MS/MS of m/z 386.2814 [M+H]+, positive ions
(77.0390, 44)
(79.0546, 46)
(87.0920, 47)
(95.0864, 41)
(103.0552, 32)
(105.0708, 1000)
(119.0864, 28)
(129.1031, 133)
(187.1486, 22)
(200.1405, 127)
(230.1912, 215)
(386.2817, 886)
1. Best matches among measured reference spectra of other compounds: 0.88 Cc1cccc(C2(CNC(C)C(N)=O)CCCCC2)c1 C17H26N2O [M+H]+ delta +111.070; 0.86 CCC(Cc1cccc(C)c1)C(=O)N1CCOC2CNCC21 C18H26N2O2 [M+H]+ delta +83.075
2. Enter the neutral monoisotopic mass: 385.2729
3. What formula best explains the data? C23H35N3O2
4. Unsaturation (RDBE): 8
5. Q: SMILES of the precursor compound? CC(=O)N1CCN(C(=O)C(C)NCC2(c3cccc(C)c3)CCCCC2)CC1
6. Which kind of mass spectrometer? Bruker timsTOF Pro 2
7. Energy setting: stepped 20/40/60 eV
8. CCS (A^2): 193.3
